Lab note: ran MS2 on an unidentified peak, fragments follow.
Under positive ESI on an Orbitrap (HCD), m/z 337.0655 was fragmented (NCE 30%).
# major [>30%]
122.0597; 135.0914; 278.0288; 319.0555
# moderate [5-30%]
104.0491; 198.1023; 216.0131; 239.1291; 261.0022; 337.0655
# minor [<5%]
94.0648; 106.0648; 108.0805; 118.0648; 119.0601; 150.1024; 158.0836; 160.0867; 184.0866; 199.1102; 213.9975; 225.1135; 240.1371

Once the [M+H]+ adduct is accounted for, M = 337.0655 - 1.0073 = 336.0582 Da.
Elemental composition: C14H17BrN4O, -1.0 ppm, RDBE 8.
What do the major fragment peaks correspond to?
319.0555 C14H16BrN4+, loss of water (H2O)
239.1291 C14H15N4+, loss of BrH3O
216.0131 C7H11BrN3+, loss of C7H7NO
213.9975 C7H9BrN3+, loss of C7H9NO
160.0867 C9H10N3+, loss of C5H8BrNO
135.0914 C8H11N2+, loss of C6H7BrN2O
122.0597 C7H8NO+, loss of C7H10BrN3
104.0491 C7H6N+, loss of C7H12BrN3O
94.0648 C6H8N+, loss of C8H10BrN3O
Best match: c1(C(O)CN(C)c2nc(C)nc(C)c2Br)cccnc1 [C14H17BrN4O]
